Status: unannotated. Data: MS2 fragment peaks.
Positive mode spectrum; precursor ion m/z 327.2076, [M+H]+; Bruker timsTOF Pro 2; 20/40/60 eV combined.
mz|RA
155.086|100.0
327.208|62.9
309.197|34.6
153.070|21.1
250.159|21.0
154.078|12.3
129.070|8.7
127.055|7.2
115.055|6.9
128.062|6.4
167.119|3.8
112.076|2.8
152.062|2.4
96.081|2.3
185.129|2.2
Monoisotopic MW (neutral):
326.1994
Looking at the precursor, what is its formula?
C20H27N2O2+
Label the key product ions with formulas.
309.197 C20H25N2O+; 250.159 C18H20N+; 155.086 C12H11+; 154.078 C12H10+; 153.070 C12H9+
Q: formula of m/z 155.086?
C12H11+
Loss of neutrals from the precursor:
H2O (water) to 309.197
Provide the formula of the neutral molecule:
C20H26N2O2
Compute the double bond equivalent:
9
Functional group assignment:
amide; alcohol; tertiary amine; benzene ring; piperidine
Deduced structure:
CNC(=O)CC1(O)CCCN(CCc2ccc3ccccc3c2)C1
Title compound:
2-{3-hydroxy-1-[2-(naphthalen-2-yl)ethyl]piperidin-3-yl}-N-methylacetamide
